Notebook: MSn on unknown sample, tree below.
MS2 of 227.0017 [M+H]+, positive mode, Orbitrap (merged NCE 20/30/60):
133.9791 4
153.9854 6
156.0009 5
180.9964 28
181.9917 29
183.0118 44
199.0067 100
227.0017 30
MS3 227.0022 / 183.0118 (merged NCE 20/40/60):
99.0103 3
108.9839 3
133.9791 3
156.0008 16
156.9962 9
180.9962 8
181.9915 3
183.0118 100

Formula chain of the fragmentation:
C9H5ClFN2O2+, minus CO2 gives C8H5ClFN2+
Q: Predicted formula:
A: C9H4ClFN2O2
Q: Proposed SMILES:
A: O=C(O)c1ncc2cc(Cl)c(F)cc2n1
